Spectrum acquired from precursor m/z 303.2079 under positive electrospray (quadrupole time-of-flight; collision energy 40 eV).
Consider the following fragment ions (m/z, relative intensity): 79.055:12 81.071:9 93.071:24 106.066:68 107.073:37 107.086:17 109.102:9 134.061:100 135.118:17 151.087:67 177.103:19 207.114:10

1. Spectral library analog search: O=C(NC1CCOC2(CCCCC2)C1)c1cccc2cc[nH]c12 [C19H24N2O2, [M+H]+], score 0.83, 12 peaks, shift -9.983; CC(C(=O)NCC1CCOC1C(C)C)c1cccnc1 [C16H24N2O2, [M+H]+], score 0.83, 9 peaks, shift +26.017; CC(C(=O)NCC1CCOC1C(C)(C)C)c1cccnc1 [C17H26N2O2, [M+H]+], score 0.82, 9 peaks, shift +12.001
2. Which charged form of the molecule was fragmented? [M+H]+
3. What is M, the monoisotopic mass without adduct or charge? 302.1994
4. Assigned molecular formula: C18H26N2O2
5. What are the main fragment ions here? 151.087 C8H11N2O+, 134.061 C8H8NO+, 106.066 C7H8N+
6. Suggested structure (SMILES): CC(C(=O)NC1CCOC2(CCCCC2)C1)c1cccnc1
